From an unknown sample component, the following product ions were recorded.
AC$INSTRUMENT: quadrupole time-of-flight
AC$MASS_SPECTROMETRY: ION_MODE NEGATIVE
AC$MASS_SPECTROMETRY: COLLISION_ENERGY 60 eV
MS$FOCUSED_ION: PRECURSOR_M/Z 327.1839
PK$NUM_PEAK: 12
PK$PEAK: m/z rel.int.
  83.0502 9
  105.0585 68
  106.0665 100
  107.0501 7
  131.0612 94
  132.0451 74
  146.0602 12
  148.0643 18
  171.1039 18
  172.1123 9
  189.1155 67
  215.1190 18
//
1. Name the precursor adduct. [M-H]-
2. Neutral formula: C18H24N4O2
3. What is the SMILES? Cc1cc(C(=O)NCc2cncn2C)ccc1NC(=O)CC(C)C
4. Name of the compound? 3-methyl-N-[(1-methyl-1H-imidazol-5-yl)methyl]-4-(3-methylbutanamido)benzamide
